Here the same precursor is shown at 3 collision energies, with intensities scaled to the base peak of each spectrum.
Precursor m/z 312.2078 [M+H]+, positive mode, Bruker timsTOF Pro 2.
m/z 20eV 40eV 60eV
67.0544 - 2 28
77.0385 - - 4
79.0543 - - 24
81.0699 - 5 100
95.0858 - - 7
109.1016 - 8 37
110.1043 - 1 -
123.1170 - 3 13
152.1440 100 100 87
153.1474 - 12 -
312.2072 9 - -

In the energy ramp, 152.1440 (C10H18N+) starts as the base peak and 81.0699 (C6H9+) ends as it.
Top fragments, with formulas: 152.1440 C10H18N+; 123.1170 C9H15+; 109.1016 C8H13+; 81.0699 C6H9+; 79.0543 C6H7+; 67.0544 C5H7+
Deduce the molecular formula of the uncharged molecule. C19H25N3O
Report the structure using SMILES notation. CC1CC2CCCCC2N1Cc1nnc(Cc2ccccc2)o1
What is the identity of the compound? 1-[(5-benzyl-1,3,4-oxadiazol-2-yl)methyl]-2-methyl-octahydro-1H-indole
